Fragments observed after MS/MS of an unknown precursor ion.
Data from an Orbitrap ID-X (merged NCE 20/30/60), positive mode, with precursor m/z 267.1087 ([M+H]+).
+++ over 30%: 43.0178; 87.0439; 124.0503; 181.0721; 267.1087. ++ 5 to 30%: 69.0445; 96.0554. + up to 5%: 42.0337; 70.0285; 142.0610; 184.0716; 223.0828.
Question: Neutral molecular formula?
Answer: C11H14N4O4
Question: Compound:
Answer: Doxofylline
Question: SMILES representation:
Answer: Cn1c(=O)c2c(ncn2CC2OCCO2)n(C)c1=O
